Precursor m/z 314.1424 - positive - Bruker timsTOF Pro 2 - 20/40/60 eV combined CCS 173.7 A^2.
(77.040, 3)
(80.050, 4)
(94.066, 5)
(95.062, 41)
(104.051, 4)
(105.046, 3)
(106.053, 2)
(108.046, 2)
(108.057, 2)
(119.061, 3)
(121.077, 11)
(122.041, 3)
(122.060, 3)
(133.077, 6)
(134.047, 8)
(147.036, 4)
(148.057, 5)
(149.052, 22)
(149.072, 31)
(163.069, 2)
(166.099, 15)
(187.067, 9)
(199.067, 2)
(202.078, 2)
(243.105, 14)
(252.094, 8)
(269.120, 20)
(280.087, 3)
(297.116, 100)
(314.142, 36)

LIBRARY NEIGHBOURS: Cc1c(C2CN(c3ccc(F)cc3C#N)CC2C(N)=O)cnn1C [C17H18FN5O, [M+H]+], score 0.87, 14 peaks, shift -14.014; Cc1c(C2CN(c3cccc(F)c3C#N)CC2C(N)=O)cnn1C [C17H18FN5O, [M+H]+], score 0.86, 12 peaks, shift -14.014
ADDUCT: [M+H]+
FORMULA: C16H16FN5O
SMILES: Cn1cc(C2CN(c3cccc(F)c3C#N)CC2C(N)=O)cn1
